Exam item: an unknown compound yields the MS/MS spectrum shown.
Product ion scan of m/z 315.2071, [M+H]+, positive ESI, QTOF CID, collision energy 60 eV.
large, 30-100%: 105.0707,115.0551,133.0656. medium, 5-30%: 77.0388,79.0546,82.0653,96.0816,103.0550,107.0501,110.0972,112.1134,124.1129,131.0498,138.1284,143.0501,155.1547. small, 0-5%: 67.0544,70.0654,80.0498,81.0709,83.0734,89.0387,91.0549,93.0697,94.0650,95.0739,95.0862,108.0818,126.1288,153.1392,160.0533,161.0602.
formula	C19H26N2O2
groups	amide; phenol; tertiary amine; benzene ring; piperidine; pyrrolidine
smiles	CN1CCC2(CC1)CCN(C(=O)C1CC1c1cccc(O)c1)C2
